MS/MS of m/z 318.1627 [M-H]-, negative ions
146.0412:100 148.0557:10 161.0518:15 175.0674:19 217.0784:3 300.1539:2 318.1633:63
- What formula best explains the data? C17H22FN3O2
- Proposed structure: CC(O)(CNc1ccnc2c(F)cccc12)CN1CCOCC1
- Name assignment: 1-[(8-fluoroquinolin-4-yl)amino]-2-methyl-3-(morpholin-4-yl)propan-2-ol
- Instrument: Bruker timsTOF Pro 2
- CE: stepped 20/40/60 eV
- CCS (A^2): 177.6
